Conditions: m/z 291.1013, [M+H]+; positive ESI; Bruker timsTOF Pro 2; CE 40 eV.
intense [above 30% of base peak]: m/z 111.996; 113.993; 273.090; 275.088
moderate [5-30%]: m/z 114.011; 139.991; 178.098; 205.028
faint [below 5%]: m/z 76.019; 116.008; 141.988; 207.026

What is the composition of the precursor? C14H16ClN4O+. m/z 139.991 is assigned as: C6H3ClNO+. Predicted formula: C14H15ClN4O. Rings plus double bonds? 9. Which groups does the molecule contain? amide, pyridine, pyrazole, aryl chloride. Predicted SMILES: O=C(Nc1cc(C2CCCC2)[nH]n1)c1cc(Cl)ccn1.
